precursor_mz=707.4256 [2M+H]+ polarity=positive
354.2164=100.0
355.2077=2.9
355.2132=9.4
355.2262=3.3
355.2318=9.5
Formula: C21H27N3O2
Can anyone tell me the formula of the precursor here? C42H55N6O4+
Fragment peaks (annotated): 354.2164 C21H28N3O2+
Instrument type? Bruker timsTOF Pro 2
Energy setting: 20/40/60 eV combined
Collision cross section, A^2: 275.5
